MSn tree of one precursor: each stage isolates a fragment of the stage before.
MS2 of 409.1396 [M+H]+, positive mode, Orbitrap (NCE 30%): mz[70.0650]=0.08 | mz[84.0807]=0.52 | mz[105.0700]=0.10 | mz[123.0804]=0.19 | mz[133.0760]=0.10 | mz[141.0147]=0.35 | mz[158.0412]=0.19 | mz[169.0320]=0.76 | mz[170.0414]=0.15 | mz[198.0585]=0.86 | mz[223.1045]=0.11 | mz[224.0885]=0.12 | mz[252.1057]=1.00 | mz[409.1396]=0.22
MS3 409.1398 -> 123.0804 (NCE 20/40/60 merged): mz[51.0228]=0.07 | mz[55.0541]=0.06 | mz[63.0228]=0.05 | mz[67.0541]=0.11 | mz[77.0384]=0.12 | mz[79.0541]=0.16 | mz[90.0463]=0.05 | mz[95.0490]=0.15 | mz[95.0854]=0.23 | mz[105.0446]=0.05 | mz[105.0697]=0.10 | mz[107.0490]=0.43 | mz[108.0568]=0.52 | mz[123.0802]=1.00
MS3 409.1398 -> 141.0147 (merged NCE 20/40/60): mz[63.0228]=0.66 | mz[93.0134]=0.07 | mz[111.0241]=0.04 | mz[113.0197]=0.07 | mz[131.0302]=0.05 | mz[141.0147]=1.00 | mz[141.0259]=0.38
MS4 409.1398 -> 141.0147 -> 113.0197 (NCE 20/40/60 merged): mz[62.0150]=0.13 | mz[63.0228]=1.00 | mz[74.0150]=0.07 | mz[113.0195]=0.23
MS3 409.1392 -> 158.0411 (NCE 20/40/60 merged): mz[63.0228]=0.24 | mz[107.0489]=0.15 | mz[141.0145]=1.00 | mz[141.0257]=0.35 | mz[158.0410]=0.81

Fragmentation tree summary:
C20H23F2N2O3S+ -(C13H20N2O2S)-> C7H3F2O+ -(CO)-> C6H3F2+
C20H23F2N2O3S+ -(C13H17NO2S)-> C7H6F2NO+
1. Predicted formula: C20H22F2N2O3S
2. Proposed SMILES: Cc1ccc(C)c(S(=O)(=O)N2CCCC2CNC(=O)c2c(F)cccc2F)c1
